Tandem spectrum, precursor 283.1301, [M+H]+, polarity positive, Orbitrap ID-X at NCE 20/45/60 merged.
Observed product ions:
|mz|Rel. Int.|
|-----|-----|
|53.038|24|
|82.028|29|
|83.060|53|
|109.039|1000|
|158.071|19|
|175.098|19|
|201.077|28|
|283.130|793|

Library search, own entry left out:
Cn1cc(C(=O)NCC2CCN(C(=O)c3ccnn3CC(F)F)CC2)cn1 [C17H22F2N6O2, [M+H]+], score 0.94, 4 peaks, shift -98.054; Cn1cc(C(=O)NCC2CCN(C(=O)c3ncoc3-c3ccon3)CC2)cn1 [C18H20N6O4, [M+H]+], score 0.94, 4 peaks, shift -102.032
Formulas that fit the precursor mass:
C14H14N6O (-0.3 ppm), C16H17F3O (-1.2 ppm), C11H23O6P (-1.4 ppm), C13H24ClFOS (+2.8 ppm), C9H14F4N6 (+4.3 ppm); 13 CHNOPSFCl formulas within 5 ppm
Assigned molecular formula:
C14H14N6O
Compound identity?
1-methyl-N-[3-(5-methyl-1H-1,2,4-triazol-3-yl)phenyl]-1H-pyrazole-4-carboxamide
Can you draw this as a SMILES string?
Cc1nc(-c2cccc(NC(=O)c3cnn(C)c3)c2)n[nH]1
